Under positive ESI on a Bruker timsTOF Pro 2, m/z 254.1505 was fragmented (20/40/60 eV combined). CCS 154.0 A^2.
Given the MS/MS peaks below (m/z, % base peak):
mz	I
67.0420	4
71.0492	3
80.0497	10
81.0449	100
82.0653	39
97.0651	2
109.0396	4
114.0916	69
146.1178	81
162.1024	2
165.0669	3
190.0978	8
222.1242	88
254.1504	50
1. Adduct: [M+H]+
2. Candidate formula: C12H19N3O3
3. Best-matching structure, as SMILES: COCC1CC(OC)CN1C(=O)Cc1ccn[nH]1
